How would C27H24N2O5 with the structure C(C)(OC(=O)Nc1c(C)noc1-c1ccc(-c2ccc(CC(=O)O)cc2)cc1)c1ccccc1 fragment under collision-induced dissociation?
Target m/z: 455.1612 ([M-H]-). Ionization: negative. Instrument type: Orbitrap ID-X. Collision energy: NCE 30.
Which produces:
above 30% of base peak:
289.097 [C18H13N2O2-], 288.089, 261.102 [C17H13N2O-], 220.076, 265.073, 246.092 [C17H12NO-], 121.066 [C8H9O-]
5-30%:
333.086 [C19H13N2O4-]
